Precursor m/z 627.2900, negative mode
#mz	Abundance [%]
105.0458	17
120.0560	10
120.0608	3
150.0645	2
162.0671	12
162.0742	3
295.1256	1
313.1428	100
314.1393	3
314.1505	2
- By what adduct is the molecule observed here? [2M-H]-
- What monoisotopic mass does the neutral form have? 314.1491
- Formula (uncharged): C15H18N6O2
- Which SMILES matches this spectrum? CN(CC1OCCC1c1ncn[nH]1)C(=O)c1ccc(C#N)n1C
- Compound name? 5-cyano-N,1-dimethyl-N-{[(2S,3S)-3-(1H-1,2,4-triazol-5-yl)oxolan-2-yl]methyl}-1H-pyrrole-2-carboxamide
- Instrument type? Bruker timsTOF Pro 2
- Collision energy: stepped 20/40/60 eV
- Collision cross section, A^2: 244.5
